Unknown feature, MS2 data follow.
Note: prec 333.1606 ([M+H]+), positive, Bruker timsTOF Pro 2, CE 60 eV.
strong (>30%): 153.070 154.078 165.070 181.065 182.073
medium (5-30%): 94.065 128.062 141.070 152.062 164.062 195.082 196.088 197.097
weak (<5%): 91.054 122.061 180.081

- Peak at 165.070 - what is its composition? C13H9+
- The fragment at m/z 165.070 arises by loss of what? C8H12N2O2
- Diagnostic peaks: 91.054 = benzyl/tropylium
- Give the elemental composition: C21H20N2O2
- Connectivity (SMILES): COc1ccc(C(NC(=O)c2ccc(C)nc2)c2ccccc2)cc1
- Putative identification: N-[(4-methoxyphenyl)(phenyl)methyl]-6-methylpyridine-3-carboxamide
